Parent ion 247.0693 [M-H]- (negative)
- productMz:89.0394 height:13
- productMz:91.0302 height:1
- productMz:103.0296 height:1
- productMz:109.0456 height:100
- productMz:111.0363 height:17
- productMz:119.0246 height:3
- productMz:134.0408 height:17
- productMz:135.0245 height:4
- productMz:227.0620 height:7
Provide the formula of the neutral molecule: C13H10F2N2O. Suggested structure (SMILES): Fc1cccc(CC(=O)Nc2ccncc2F)c1. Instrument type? Bruker timsTOF Pro 2. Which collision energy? 40 eV. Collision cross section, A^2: 153.8.
